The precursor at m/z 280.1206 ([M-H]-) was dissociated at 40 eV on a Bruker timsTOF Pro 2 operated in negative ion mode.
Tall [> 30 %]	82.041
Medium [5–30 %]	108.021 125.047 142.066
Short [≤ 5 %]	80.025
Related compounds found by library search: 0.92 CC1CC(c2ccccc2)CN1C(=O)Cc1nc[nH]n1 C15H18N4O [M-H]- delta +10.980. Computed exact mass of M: 281.1277. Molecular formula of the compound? C15H15N5O. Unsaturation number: 11. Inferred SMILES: c1ccccc1C1CN(C(=O)Cc2nc[nH]n2)CC1C#N.
